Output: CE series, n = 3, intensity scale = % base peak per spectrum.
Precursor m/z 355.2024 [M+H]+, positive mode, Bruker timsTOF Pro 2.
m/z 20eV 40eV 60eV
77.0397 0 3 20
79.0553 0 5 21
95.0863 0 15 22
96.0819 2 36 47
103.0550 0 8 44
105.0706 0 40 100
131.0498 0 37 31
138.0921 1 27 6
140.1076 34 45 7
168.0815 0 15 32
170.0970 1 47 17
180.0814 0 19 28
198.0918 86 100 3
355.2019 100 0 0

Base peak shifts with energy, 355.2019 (C21H27N2O3+) first, then 105.0706 (C8H9+) at the top of the ramp.
Q: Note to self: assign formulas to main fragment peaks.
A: 198.0918 C13H12NO+, 180.0814 C13H10N+, 170.0970 C12H12N+, 168.0815 C12H10N+, 140.1076 C8H14NO+, 138.0921 C8H12NO+, 105.0706 C8H9+, 103.0550 C8H7+
Q: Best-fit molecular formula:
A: C21H26N2O3
Q: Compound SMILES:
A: C1C(CCC(=O)O)CCCN1C(=O)c1cccn1CCc1ccccc1
